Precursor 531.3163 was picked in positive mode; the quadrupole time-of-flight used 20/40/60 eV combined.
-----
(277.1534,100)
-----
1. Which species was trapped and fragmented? [2M+Na]+
2. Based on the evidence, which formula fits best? C13H22N2O3
